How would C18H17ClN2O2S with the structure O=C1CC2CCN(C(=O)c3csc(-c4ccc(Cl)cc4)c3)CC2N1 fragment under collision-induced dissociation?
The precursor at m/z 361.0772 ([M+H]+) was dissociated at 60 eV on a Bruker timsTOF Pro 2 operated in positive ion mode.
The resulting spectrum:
major (over 30%): 149.0159. moderate (5 to 30%): 158.0188 [C10H6S+]; 192.9878 [C10H6ClS+]; 220.9831 [C11H6ClOS+]. minor (up to 5%): 114.0471.
CCS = 188.1
